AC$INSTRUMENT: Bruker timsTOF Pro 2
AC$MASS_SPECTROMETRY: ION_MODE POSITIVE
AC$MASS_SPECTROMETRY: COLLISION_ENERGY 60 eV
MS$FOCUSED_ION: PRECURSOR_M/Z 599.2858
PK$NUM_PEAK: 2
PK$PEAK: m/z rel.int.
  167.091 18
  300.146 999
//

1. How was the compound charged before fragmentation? [2M+H]+
2. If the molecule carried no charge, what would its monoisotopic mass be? 299.1382
3. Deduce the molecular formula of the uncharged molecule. C15H17N5O2
4. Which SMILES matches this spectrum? Cc1ccc2oc(N3CCC(c4nc(=O)[nH][nH]4)CC3)nc2c1
